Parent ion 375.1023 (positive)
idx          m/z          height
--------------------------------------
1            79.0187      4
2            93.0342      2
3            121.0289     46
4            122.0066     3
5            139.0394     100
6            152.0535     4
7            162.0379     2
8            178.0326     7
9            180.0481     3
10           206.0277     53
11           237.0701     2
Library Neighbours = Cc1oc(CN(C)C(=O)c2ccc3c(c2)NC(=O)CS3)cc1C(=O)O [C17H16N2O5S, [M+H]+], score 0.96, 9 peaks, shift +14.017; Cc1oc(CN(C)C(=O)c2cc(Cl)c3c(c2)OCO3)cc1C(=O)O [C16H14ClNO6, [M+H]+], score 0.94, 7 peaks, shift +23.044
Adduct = [M+H]+
Neutral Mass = 374.0936
Formula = C18H18N2O5S
Fragments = 206.0277 C10H8NO2S+; 178.0326 C9H8NOS+; 139.0394 C7H7O3+; 121.0289 C7H5O2+; 79.0187 C5H3O+
Groups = carboxylic acid; amide; lactam; thioether; benzene ring; furan
Smiles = Cc1oc(CN(C)C(=O)c2ccc3c(c2)NC(=O)C(C)S3)cc1C(=O)O
Instrument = Bruker timsTOF Pro 2
Collision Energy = 40 eV
Ccs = 193.1
